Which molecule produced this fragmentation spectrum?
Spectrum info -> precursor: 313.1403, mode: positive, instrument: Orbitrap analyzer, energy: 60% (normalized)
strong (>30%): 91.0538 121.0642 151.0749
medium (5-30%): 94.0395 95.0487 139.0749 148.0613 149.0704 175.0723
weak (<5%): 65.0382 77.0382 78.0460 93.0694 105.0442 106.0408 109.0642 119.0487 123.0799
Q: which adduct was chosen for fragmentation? [M+H]+. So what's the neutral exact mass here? 312.1335. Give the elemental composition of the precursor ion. C15H17N6O2+. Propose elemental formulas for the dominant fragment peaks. 151.0749 C9H11O2+, 121.0642 C8H9O+, 91.0538 C7H7+. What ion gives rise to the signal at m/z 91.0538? C7H7+. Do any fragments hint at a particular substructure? 121.0642 = methoxybenzyl, 91.0538 = benzyl/tropylium. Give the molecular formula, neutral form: C15H16N6O2. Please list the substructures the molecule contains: methoxy, aniline nitrogen, benzene ring, pyrimidine. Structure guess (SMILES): n1cnc(NCc2ccc(OC)cc2OC)cc1-n1cncn1. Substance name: N-[(2,4-dimethoxyphenyl)methyl]-6-(1H-1,2,4-triazol-1-yl)pyrimidin-4-amine.
